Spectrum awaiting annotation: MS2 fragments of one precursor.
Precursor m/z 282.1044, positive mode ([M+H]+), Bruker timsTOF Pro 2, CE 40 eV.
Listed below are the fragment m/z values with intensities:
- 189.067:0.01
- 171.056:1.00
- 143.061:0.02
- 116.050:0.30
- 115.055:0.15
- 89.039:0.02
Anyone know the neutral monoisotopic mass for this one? 281.0964
Any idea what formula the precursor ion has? C16H13FN3O+
Which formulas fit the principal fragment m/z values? 171.056 C10H7N2O+
Which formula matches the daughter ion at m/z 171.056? C10H7N2O+
Which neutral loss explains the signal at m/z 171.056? C6H6FN
Which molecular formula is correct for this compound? C16H12FN3O
double_bond_equivalents: 12
What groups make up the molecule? amide; benzene ring; pyrazole; aryl fluoride
Report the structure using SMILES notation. O=C(Nc1ccccc1F)c1cc(-c2ccccc2)[nH]n1
